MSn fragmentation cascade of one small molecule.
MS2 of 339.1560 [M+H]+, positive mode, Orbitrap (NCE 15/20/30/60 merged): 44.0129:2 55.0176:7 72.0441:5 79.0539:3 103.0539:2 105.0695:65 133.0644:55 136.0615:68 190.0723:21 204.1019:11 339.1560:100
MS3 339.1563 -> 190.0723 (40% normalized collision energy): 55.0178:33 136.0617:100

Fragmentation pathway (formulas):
C17H19N6O2+ -(C9H11NO)-> C8H8N5O+
Question: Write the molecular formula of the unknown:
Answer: C17H18N6O2
Question: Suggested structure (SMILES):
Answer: Nc1ncnc2c1ncn2CCC(=O)NC1COc2ccccc2C1
